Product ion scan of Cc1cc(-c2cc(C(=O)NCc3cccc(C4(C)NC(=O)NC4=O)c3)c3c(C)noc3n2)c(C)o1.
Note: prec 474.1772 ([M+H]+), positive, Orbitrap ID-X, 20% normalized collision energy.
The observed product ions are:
mz,intensity,formula
132.0807,4,C9H10N+
175.0863,2,C10H11N2O+
203.0816,100,C11H11N2O2+
221.0927,4,
270.0877,13,C14H12N3O3+
271.0953,7,
474.1775,48,C25H24N5O5+
